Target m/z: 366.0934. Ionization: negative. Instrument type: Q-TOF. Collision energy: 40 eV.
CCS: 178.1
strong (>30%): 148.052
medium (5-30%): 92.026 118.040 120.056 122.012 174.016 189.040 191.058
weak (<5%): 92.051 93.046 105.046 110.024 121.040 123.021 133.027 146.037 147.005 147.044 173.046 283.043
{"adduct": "[M-H]-", "formula": "C14H12F3N7O2", "precursor_ion": "C14H11F3N7O2-", "fragments": "189.040 C6H4F3N4-, 148.052 C7H6N3O-, 120.056 C6H6N3-, 118.040 C6H4N3-", "smiles": "Cn1cc(-c2noc(C3CC(=O)N(c4cn[nH]c4)C3)n2)c(C(F)(F)F)n1"}
